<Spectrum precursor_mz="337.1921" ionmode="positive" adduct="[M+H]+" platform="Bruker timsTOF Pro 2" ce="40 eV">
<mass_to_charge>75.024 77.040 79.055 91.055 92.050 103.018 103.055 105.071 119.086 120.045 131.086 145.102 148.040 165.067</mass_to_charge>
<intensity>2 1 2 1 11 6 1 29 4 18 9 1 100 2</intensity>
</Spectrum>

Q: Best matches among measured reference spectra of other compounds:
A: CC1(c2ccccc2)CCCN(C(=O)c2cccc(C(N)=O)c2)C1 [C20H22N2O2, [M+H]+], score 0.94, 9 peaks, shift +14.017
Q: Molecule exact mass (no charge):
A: 336.1838
Q: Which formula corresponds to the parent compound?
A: C21H24N2O2
Q: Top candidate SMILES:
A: c1(C2C(C)CCCN2C(=O)c2cccc(C(N)=O)c2)ccc(C)cc1
